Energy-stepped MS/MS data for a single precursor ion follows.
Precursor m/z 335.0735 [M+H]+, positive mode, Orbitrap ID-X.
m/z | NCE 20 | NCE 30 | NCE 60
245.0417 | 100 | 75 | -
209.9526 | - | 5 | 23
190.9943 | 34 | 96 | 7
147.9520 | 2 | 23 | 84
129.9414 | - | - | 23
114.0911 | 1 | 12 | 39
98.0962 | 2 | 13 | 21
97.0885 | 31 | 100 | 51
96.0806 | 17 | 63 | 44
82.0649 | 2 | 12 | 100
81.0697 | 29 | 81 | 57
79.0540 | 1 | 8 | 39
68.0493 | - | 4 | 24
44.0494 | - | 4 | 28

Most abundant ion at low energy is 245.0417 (C9H13N2O2S2+); at high energy it is 82.0649 (C5H8N+).
1. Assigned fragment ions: 245.0417 C9H13N2O2S2+; 190.9943 C5H7N2O2S2+; 147.9520 C3H2NO2S2+; 129.9414 C3NOS2+; 114.0911 C6H12NO+; 98.0962 C6H12N+; 97.0885 C6H11N+; 96.0806 C6H10N+
2. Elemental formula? C12H18N2O5S2
3. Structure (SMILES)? c1(S(=O)(=O)N2CCCC(COCC)C2)csnc1C(=O)O
4. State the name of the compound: 4-{[3-(ethoxymethyl)piperidin-1-yl]sulfonyl}-1,2-thiazole-3-carboxylic acid
